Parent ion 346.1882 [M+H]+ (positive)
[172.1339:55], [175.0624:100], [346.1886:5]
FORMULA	C17H23N5O3
RDBE	9
GROUPS	urea; morpholine; pyrazole; pyrimidine
SMILES	C1COCCC12CN(C(=O)Nc1ccnc3cc(C)nn13)CC(C)O2
INSTRUMENT	Bruker timsTOF Pro 2
COLLISION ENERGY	20 eV
CCS	186.7
